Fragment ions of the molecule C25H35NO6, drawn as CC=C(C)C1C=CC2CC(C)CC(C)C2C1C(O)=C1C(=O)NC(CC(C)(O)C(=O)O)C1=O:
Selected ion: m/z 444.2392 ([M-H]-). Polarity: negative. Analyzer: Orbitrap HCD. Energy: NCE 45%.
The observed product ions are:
msms = [
    (41.9984,0.06,"CNO-"),
    (57.0345,0.08,"C3H5O-"),
    (87.0087,1.00,"C3H3O3-"),
    (94.0662,0.05),
    (95.0502,0.04),
    (96.0455,0.05,"C5H6NO-"),
    (97.0295,0.02,"C5H5O2-"),
    (112.0404,0.14,"C5H6NO2-"),
    (114.0561,0.03,"C5H8NO2-"),
    (138.0560,0.15,"C7H8NO2-"),
    (156.0666,0.05,"C7H10NO3-"),
    (158.0459,0.10,"C6H8NO4-"),
    (200.0559,0.02,"C8H10NO5-"),
    (243.1747,0.02,"C17H23O-"),
    (259.2054,0.10,"C18H27O-"),
    (314.2108,0.03),
    (338.2471,0.03),
    (340.1894,0.15),
    (382.2363,0.06),
    (426.2259,0.03)
]
